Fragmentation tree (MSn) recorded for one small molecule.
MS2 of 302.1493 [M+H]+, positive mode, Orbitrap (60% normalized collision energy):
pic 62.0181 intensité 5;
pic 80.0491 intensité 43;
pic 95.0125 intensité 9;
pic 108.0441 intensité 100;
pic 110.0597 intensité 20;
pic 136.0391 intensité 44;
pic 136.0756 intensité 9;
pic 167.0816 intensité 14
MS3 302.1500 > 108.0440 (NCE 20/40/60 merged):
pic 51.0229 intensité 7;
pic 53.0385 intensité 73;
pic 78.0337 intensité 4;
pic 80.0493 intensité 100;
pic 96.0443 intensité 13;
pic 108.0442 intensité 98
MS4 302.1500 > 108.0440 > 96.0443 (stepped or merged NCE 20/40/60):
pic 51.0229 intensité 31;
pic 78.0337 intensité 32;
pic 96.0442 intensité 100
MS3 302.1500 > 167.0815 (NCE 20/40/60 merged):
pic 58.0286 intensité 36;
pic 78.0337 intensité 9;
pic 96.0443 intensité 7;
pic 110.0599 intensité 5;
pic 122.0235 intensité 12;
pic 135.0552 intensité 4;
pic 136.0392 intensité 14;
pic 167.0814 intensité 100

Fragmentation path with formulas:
C16H20N3O3+ -(C10H14N2O2)-> C6H6NO+ -(C)-> C5H6NO+
C16H20N3O3+ -(C8H9NO)-> C8H11N2O2+
Formula: C16H19N3O3
Name: N-[(2-ETHOXYPYRIDIN-3-YL)METHYL]-6-METHOXY-N-METHYLPYRIDINE-3-CARBOXAMIDE
Smiles: C(C)Oc1ncccc1CN(C)C(=O)c1ccc(OC)nc1
